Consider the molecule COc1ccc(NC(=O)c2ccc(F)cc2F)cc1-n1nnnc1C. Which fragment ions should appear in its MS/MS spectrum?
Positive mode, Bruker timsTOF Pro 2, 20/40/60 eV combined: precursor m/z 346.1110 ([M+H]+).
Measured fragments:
(113.021, 0.28)
(141.016, 1.00)
(148.063, 0.04)
(161.071, 0.04)
(164.059, 0.04)
(176.083, 0.05)
(179.083, 0.08)
(285.070, 0.05)
(287.087, 0.18)
(300.095, 0.29)
(318.106, 0.09)
(346.112, 0.06)
CCS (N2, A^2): 183.9
